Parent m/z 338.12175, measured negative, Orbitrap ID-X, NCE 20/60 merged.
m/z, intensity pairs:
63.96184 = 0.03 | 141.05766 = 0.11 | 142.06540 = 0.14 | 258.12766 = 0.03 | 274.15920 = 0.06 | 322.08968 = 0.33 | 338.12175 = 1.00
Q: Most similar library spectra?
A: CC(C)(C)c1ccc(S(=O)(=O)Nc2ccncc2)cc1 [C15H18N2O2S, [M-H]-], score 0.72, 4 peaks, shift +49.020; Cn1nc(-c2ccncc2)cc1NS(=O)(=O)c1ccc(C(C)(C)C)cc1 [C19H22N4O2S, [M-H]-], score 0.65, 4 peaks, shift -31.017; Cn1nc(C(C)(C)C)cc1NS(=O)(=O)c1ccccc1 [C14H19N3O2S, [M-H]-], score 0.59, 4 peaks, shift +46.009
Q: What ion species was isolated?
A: [M-H]-
Q: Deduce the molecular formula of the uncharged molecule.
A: C20H21NO2S
Q: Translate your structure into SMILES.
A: CC(C)(C)c1ccc(S(=O)(=O)Nc2ccc3ccccc3c2)cc1
Q: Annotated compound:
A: 4-tert-butyl-N-(2-naphthyl)benzenesulfonamide
